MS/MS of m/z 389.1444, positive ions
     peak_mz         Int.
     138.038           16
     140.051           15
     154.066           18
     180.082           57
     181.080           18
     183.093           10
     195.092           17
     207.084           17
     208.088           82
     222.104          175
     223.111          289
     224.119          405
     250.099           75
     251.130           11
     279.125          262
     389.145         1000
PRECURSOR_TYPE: [M+H]+
Elemental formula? C22H20N4OS
Label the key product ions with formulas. 279.125 C16H15N4O+, 224.119 C14H14N3+, 222.104 C14H12N3+
How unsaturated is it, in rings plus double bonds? 15
Which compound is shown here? 1,3-dimethyl-6-phenyl-4-{4H,5H,6H,7H-thieno[3,2-c]pyridine-5-carbonyl}-1H-pyrazolo[3,4-b]pyridine
Top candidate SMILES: c12c(C(=O)N3CCc4sccc4C3)cc(-c3ccccc3)nc1n(C)nc2C
MS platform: Bruker timsTOF Pro 2
CE: 20/40/60 eV combined
CCS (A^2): 195.9
